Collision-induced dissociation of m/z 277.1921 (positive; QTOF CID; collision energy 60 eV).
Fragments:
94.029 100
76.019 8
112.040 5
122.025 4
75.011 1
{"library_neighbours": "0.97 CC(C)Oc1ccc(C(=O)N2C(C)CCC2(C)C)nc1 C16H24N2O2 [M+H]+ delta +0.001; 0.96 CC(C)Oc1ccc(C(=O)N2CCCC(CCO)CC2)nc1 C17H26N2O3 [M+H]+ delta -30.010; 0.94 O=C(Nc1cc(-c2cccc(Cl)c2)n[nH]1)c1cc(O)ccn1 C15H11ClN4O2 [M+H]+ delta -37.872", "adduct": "[M+H]+", "neutral_mass": "276.1838", "candidate_formulas": "C9H24N8S (+1.3 ppm), C14H29O3P (-2.2 ppm), C16H24N2O2 (+3.8 ppm), C11H25ClN6 (+6.9 ppm), C9H21FN8O (+9.4 ppm); 9 CHNOPSFCl formulas within 10 ppm", "formula": "C16H24N2O2", "precursor_ion": "C16H25N2O2+", "smiles": "CCC1(CC)CN(C(=O)c2ccc(OC(C)C)cn2)C1"}
